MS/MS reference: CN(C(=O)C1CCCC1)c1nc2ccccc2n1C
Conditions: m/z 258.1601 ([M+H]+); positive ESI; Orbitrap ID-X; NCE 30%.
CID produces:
strong (>30%): 69.0697 [C5H9+] 110.0963 [C7H12N+] 162.1025 [C9H12N3+]
medium (5-30%): 42.0338 [C2H4N+]
weak (<5%): 97.0646 [C6H9O+] 190.1087 258.1600 [C15H20N3O+]
